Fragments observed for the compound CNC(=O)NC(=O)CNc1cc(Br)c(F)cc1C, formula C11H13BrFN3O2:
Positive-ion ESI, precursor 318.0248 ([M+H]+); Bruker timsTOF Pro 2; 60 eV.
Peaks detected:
intense (30-100%):
108.0375 / 109.0453 / 136.0565 / 137.0641 / 215.9825
moderate (5-30%):
107.0297 / 135.0491 / 186.9561
Collision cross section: 164.0
